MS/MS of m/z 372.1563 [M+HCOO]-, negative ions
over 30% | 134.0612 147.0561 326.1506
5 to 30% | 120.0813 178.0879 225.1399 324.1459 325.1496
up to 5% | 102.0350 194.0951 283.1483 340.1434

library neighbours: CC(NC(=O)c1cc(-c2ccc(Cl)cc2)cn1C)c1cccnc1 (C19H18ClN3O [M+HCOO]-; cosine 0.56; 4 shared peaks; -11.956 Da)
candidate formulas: C18H21N3O3 (-0.6 ppm), C11H21N9OS (-2.7 ppm), C12H27Cl2N5O (-3.6 ppm), C11H18FN9O2 (+4.1 ppm), C12H26ClN3O5 (+6.1 ppm); 36 CHNOPSFCl formulas within 10 ppm
formula: C18H21N3O3
smiles: CNC(=O)COc1cccc(CNC(C(N)=O)c2ccccc2)c1
instrument: Bruker timsTOF Pro 2
collision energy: 20 eV
ccs: 187.9
